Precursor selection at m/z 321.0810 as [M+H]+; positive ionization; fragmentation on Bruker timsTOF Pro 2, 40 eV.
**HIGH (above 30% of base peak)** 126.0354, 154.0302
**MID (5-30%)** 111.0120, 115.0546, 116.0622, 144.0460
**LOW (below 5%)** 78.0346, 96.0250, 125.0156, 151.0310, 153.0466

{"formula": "C16H14ClFN2O2", "name": "2-[3-(3-chlorophenyl)azetidine-1-carbonyl]-3-fluoro-5-methoxypyridine", "smiles": "COc1cnc(C(=O)N2CC(c3cccc(Cl)c3)C2)c(F)c1"}
